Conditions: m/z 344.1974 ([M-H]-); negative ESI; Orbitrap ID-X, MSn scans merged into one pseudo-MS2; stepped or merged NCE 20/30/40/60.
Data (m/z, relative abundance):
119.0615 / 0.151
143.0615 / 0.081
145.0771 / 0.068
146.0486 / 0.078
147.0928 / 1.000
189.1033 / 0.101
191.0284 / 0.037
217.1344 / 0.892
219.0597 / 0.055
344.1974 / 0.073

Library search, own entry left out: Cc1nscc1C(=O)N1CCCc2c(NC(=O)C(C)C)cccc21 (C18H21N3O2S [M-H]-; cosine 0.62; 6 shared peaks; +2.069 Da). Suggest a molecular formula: C19H27N3O3. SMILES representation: CC(C)C(=O)N1CCCc2ccc(NC(=O)NCC3CCCO3)cc21.
